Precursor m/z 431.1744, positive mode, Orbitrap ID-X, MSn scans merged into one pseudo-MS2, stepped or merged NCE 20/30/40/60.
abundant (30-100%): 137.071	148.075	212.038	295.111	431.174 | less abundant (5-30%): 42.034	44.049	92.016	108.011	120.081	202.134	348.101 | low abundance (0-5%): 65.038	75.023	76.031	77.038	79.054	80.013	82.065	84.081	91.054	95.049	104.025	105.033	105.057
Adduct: [M+H]+
Neutral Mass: 430.1675
Formula: C21H26N4O4S
Fragments: 295.111 C14H19N2O3S+; 212.038 C9H10NO3S+; 148.075 C9H10NO+
Groups: amide, sulfonamide, benzene ring, piperidine
Smiles: CN(C)S(=O)(=O)c1ccc(C(=O)N2CCC(n3nc(C4CC4)ccc3=O)CC2)cc1
